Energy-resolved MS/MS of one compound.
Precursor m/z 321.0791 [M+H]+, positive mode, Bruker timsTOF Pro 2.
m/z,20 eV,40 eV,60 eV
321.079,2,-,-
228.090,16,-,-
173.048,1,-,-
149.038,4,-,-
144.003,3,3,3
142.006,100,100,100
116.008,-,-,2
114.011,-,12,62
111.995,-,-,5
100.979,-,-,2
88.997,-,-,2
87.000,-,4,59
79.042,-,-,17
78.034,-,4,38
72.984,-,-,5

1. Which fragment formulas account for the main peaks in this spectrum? 228.090 C10H15ClN3O+, 142.006 C6H5ClNO+, 114.011 C5H5ClN+, 79.042 C5H5N+, 78.034 C5H4N+
2. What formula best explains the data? C11H17ClN4O3S
3. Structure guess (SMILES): CNS(=O)(=O)N1CCN(C(=O)c2cc(Cl)cn2C)CC1
4. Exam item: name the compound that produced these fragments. 4-(4-chloro-1-methyl-1H-pyrrole-2-carbonyl)-N-methylpiperazine-1-sulfonamide
